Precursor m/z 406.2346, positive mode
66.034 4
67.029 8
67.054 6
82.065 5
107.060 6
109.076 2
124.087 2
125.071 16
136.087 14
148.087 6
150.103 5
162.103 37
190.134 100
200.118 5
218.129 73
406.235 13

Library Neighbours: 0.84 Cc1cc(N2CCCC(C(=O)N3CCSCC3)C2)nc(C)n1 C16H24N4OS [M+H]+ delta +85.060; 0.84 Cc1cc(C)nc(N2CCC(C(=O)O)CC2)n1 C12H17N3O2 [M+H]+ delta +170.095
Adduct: [M+H]+
Formula: C22H27N7O
Fragments: 218.129 C12H16N3O+, 190.134 C11H16N3+, 162.103 C9H12N3+
Smiles: Cc1cc(C)nc(N2CCCC(C(=O)Nc3n[nH]c(CCc4ccccc4)n3)C2)n1
Instrument: Orbitrap ID-X, MSn scans merged into one pseudo-MS2
Collision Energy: NCE 20/30/40/60 merged
